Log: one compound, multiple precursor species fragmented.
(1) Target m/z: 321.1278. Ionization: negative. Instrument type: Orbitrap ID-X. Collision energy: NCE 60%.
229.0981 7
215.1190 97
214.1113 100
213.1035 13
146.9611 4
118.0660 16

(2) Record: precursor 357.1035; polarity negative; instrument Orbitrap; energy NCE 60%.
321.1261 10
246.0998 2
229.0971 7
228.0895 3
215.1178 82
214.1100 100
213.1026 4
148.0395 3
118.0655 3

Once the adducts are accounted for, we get 322.1351 from 321.1278 as [M-H]-; 322.1341 from 357.1035 as [M+Cl]-.
FORMULA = C16H22N2O3S
FRAGMENTS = from the [M+Cl]- precursor, 321.1261 C16H21N2O3S-; 215.1178 C13H15N2O-; 214.1100 C13H14N2O-; 213.1026 C13H13N2O-
SMILES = CC(C)S(=O)(=O)Nc1ccc2c(c1)CN(C(=O)C1CC1)CC2
